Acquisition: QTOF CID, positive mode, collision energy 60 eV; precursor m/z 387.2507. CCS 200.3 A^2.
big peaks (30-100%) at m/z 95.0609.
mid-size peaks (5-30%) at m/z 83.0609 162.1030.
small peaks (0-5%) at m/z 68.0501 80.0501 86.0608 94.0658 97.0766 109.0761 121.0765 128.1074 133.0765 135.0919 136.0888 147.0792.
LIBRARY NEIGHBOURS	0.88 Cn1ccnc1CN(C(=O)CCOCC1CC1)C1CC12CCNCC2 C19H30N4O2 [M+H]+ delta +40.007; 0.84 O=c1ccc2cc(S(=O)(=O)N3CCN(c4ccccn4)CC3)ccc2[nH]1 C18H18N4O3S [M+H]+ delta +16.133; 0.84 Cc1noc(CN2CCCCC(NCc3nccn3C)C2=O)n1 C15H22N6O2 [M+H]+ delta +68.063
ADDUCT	[M+H]+
NEUTRAL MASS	386.2430
CANDIDATE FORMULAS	C22H33F3O2 (+0.4 ppm), C20H30N6O2 (+1.0 ppm), C21H35FO5 (-8.9 ppm); 44 CHNOPSFCl formulas within 10 ppm
FORMULA	C20H30N6O2
PRECURSOR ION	C20H31N6O2+
SMILES	Cn1cc(C2CN(Cc3cncn3C)CC2C(=O)N2CCOCC2(C)C)cn1
